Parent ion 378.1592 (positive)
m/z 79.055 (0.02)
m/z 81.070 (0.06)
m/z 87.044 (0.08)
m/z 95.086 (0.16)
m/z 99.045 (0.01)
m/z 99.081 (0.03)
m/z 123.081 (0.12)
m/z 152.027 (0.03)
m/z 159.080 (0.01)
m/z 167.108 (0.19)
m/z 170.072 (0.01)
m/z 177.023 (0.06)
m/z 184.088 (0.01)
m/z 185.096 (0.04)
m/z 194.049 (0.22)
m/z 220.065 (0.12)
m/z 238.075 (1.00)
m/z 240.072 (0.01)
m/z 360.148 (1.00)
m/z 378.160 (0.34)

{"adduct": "[M+H]+", "neutral_mass": "377.1506", "formula": "C19H24ClN3O3", "precursor_ion": "C19H25ClN3O3+", "smiles": "O=C(CC1(O)CCCCC1)Nc1cc(-c2ccc(Cl)cc2)nn1CCO", "name": "N-[3-(4-chlorophenyl)-1-(2-hydroxyethyl)-1H-pyrazol-5-yl]-2-(1-hydroxycyclohexyl)acetamide", "instrument": "Bruker timsTOF Pro 2", "collision_energy": "20/40/60 eV combined", "ccs": "186.1"}
